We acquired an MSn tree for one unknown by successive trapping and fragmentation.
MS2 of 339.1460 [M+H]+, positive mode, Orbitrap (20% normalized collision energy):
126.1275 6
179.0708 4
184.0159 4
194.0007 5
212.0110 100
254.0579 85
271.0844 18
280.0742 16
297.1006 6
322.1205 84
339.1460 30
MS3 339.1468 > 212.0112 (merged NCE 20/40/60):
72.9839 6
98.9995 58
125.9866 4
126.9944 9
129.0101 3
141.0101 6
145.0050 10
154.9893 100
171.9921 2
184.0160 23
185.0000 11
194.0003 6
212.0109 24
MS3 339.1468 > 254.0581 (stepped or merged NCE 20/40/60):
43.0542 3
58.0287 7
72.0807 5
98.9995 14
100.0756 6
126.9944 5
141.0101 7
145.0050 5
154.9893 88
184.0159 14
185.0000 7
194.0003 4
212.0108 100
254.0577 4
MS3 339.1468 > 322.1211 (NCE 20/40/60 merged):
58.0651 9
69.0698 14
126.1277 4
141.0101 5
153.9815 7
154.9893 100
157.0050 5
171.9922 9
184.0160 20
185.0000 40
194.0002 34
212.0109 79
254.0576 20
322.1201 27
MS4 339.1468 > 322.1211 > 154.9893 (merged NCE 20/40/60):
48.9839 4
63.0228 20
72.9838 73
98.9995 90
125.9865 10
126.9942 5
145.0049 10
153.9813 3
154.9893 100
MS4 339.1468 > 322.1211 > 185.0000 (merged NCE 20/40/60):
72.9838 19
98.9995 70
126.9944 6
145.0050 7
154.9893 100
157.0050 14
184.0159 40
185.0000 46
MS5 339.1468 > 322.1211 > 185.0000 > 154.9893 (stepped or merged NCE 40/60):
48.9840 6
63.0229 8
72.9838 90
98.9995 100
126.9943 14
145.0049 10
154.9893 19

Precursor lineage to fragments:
C17H24ClN2O3+ -(C8H17N)-> C9H7ClNO3+
C17H24ClN2O3+ -(C5H11N)-> C12H13ClNO3+
C17H24ClN2O3+ -(H3N)-> C17H21ClNO3+ -(C10H17NO)-> C7H4ClO2+
Q: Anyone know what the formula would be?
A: C17H23ClN2O3
Q: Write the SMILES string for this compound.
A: CC(C)N(C(=O)COc1ccc(Cl)cc1C(N)=O)C1CCCC1
